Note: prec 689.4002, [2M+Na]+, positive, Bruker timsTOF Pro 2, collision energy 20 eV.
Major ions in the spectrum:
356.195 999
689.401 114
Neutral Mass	333.2052
Formula	C18H27N3O3
Precursor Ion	C36H54N6NaO6+
Fragments	356.195 C18H27N3NaO3+
